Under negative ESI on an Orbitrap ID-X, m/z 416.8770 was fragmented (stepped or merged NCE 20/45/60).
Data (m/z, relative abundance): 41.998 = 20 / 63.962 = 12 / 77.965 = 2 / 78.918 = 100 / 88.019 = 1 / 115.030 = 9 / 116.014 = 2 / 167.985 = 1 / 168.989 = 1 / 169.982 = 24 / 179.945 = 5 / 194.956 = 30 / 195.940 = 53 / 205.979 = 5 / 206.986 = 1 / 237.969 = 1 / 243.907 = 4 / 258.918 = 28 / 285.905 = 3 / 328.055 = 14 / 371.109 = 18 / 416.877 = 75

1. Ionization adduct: [M-H]-
2. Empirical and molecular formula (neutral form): C13H8BrClN2O3S2
3. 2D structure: N#Cc1cc(Br)cc(S(=O)(=O)NC(=O)Cc2ccc(Cl)s2)c1
